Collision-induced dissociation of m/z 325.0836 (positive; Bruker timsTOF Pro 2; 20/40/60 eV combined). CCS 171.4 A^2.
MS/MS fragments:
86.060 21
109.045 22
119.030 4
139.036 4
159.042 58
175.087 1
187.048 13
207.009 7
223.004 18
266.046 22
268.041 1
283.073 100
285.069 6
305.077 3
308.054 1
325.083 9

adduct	[M+H]+
precursor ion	C12H16F3N2O3S+
formula	C12H15F3N2O3S
rdbe	5
smiles	CC(=O)NCCNS(=O)(=O)c1ccc(C)c(C(F)(F)F)c1
